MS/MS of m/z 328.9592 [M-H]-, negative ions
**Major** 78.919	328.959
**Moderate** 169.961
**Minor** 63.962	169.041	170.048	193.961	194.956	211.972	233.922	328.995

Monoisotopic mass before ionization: 329.9674. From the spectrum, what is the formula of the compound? C11H11BrN2O3S. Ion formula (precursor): C11H10BrN2O3S-. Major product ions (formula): 169.961 C6H5BrN-, 78.919 Br-. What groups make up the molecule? aniline nitrogen; sulfonamide; benzene ring; aryl bromide. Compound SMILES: Cc1noc(C)c1S(=O)(=O)Nc1ccc(Br)cc1. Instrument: Orbitrap ID-X, MSn scans merged into one pseudo-MS2. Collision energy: stepped or merged NCE 20/30/40/60.
